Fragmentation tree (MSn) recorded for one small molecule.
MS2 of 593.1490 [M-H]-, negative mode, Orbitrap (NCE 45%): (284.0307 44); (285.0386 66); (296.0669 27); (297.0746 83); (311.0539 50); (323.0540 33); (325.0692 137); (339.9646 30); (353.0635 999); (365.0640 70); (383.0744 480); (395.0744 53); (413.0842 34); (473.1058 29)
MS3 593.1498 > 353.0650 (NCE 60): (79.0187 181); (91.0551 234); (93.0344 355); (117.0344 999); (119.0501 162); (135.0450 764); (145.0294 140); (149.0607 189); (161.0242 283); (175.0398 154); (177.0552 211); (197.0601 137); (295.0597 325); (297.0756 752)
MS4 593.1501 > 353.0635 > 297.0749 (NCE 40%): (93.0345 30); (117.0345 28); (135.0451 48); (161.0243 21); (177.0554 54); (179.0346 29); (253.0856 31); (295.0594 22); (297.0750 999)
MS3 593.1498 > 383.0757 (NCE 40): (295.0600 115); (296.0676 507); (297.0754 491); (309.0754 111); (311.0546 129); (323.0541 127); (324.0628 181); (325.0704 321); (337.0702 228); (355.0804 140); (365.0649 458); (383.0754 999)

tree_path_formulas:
C27H29O15- -(C8H16O8)-> C19H13O7-
C27H29O15- -(C7H14O7)-> C20H15O8-
1. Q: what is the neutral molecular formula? C27H30O15
2. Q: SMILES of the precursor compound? O=c1cc(-c2ccc(O)cc2)oc2c(C3OC(CO)C(O)C(O)C3O)c(O)c(C3OC(CO)C(O)C(O)C3O)c(O)c12
3. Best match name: Vicenin 2
